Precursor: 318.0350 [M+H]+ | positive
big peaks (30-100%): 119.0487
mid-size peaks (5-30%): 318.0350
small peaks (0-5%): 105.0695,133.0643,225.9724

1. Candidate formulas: C16H12ClNO2S (0.0 ppm), C11H9F2N3O4S (-1.4 ppm), C12H10F2NO5P (+4.0 ppm); 37 CHNOPSFCl formulas within 5 ppm
2. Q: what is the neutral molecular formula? C16H12ClNO2S
3. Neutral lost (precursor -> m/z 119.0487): C8H6ClNOS
4. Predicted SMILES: Cc1ccc(C(=O)CSc2nc3cc(Cl)ccc3o2)cc1
5. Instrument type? Orbitrap ID-X
6. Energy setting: NCE 20
